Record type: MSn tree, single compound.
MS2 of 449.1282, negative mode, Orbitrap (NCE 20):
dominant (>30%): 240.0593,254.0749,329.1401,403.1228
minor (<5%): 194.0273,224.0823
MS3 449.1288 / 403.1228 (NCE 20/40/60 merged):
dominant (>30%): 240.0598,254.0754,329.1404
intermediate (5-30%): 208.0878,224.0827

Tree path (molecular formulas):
C23H21N4O4S-, minus CH2O2 gives C22H19N4O2S-
ADDUCT	[M+HCOO]-
FORMULA	C22H20N4O2S
SMILES	COc1ccc(NC(=O)CSc2cc(C)nc3c(-c4ccccc4)cnn23)cc1
